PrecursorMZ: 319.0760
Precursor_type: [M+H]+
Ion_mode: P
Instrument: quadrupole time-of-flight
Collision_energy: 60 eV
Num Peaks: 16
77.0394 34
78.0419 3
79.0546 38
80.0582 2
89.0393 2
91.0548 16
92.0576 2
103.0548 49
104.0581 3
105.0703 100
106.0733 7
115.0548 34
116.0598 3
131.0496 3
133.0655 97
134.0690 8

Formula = C15H14N2O4S
Smiles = O=C(O)c1csc(CNC(=O)C2OCCc3ccccc32)n1
